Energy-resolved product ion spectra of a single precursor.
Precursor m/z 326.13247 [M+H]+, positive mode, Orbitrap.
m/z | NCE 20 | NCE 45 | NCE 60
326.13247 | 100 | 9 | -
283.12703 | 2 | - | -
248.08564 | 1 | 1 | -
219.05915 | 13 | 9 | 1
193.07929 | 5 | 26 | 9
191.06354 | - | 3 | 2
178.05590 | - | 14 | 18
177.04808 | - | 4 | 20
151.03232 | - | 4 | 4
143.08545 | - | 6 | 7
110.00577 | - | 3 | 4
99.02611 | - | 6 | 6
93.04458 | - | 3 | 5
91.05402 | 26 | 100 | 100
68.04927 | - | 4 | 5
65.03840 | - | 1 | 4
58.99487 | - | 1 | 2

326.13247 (C18H20N3OS+) rules the low-energy spectrum, and 91.05402 (C7H7+) rules the high-energy one.
1. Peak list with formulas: 219.05915 C11H11N2OS+, 193.07929 C10H13N2S+, 178.05590 C9H10N2S+, 177.04808 C9H9N2S+, 91.05402 C7H7+
2. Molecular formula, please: C18H19N3OS
3. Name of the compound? N-BENZYL-4-(PROPAN-2-YL)-2-(1H-PYRROL-1-YL)-1,3-THIAZOLE-5-CARBOXAMIDE
4. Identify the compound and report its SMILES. CC(C)c1nc(-n2cccc2)sc1C(=O)NCc1ccccc1
